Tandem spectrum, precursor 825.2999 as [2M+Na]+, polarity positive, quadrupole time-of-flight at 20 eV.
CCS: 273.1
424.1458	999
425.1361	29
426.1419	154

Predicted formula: C16H27N5O3S2
